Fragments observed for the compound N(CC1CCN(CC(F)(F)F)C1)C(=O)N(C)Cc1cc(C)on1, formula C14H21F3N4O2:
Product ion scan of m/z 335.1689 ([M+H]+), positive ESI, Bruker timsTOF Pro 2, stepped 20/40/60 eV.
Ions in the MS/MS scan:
peaks = {84.044: (5, "C4H6NO+"), 96.045: (2, "C5H6NO+"), 110.022: (4, "C3H3F3N+"), 112.037: (3, "C3H5F3N+"), 127.087: (100, "C6H11N2O+"), 138.053: (4, "C5H7F3N+"), 164.069: (29, "C7H9F3N+"), 166.084: (11, "C7H11F3N+"), 209.090: (48, "C8H12F3N2O+"), 335.169: (5, "C14H22F3N4O2+")}
CCS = 164.2
